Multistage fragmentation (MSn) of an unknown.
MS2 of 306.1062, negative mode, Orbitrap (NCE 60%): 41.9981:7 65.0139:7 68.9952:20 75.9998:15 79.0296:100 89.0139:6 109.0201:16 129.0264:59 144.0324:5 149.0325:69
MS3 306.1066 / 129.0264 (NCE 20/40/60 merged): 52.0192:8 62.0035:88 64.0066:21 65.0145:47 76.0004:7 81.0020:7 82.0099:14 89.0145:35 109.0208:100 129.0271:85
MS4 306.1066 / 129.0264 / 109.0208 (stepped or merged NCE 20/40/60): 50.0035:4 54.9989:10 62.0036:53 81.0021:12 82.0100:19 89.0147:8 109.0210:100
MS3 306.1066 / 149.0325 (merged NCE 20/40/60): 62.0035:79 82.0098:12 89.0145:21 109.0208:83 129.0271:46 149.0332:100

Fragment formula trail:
C12H15F3N3O3-, minus C7H12FNO3 gives C5H3F2N2-, minus FH gives C5H2FN2-
C12H15F3N3O3-, minus C7H11NO3 gives C5H4F3N2-
1. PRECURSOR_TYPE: [M-H]-
2. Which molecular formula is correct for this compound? C12H16F3N3O3
3. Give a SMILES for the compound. Cc1c(C(=O)NC2(CCO)CCOC2)n[nH]c1C(F)(F)F
